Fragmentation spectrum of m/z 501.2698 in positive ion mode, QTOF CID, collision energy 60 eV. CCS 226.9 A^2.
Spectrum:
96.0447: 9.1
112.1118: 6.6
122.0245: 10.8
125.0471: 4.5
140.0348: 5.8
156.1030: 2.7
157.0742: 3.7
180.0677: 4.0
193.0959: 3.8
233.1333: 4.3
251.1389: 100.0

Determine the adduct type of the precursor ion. [2M+H]+
Formula: C13H18N2O3
Q: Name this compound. 4-[(5S)-2,2,5-trimethylmorpholine-4-carbonyl]-1,2-dihydropyridin-2-one
Inferred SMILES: c1(C(=O)N2CC(C)(C)OCC2C)cc[nH]c(=O)c1
